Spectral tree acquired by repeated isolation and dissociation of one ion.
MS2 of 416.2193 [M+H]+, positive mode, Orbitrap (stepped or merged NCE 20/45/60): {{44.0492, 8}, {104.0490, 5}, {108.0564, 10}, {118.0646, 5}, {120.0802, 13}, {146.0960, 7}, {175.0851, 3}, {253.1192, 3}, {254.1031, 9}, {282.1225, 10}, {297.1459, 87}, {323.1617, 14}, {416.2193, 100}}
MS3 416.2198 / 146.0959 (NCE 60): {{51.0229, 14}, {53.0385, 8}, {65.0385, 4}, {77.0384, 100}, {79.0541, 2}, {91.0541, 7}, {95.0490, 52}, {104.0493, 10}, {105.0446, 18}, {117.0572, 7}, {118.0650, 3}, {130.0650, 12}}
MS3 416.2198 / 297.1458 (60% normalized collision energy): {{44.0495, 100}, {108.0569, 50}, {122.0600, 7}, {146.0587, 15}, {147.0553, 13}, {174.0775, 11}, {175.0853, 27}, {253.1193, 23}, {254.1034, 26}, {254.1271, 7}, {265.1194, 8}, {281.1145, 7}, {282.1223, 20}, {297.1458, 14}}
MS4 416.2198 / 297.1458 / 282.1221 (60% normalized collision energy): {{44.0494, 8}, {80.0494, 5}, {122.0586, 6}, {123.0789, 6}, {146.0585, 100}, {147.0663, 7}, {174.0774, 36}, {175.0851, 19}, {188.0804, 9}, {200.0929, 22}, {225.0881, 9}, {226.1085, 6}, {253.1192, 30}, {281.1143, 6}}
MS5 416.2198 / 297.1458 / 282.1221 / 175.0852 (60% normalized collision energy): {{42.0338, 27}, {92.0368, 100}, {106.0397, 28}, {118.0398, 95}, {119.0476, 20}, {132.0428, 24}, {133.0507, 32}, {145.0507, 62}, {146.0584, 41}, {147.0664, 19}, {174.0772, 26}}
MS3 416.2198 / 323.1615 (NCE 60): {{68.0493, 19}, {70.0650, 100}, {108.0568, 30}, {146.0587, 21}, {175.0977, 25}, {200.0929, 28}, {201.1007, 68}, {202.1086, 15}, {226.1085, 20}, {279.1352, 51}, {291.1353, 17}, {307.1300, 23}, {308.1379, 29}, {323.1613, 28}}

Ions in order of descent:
C23H26N7O+, minus C13H14N6O gives C10H12N+
C23H26N7O+, minus C8H9N gives C15H17N6O+, minus CH3 gives C14H14N6O+, minus C6H5NO gives C8H9N5+
C23H26N7O+, minus C6H7N gives C17H19N6O+
{"formula": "C23H25N7O", "smiles": "COc1ccc(Nc2nc(N3CCN(c4ccccc4)CC3)c3cnn(C)c3n2)cc1"}
